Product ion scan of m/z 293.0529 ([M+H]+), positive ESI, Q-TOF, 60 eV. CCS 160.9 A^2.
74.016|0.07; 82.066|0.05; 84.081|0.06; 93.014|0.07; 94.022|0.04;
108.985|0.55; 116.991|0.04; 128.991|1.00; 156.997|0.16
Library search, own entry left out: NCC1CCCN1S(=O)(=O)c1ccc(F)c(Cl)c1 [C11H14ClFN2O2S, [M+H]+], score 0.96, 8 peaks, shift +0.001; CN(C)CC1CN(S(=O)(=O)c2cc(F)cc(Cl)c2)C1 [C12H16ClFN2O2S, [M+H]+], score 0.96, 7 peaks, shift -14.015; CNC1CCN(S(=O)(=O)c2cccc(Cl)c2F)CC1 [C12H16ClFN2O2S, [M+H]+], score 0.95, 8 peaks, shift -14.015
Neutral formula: C11H14ClFN2O2S
Structure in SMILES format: C1CC(CN)N(S(=O)(=O)c2cc(F)ccc2Cl)C1
